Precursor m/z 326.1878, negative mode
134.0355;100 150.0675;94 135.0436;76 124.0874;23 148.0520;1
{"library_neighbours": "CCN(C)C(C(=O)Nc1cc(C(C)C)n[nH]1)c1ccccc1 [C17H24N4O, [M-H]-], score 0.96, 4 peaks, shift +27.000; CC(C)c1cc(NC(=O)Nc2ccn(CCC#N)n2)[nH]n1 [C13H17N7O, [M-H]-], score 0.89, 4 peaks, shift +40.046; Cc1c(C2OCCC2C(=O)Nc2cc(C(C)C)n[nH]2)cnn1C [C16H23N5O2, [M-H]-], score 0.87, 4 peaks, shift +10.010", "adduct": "[M-H]-", "formula": "C19H25N3O2", "fragments": "150.0675 C7H8N3O-; 135.0436 C8H7O2-; 134.0355 C6H4N3O-; 124.0874 C6H10N3-", "smiles": "CC(C)c1cc(NC(=O)C(OC2CCCC2)c2ccccc2)[nH]n1", "instrument": "Bruker timsTOF Pro 2", "collision_energy": "60 eV", "ccs": "191.9"}
